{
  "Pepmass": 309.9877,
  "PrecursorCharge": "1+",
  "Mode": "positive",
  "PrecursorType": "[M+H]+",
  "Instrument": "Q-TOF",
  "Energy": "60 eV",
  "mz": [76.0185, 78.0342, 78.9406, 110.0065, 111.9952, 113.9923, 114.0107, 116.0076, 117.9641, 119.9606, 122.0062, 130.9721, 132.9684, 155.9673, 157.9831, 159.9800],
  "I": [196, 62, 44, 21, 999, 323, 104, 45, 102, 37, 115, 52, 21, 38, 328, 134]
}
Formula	C12H8ClN3OS2
Smiles	Clc1cccnc1SCc1nc(-c2cccs2)no1
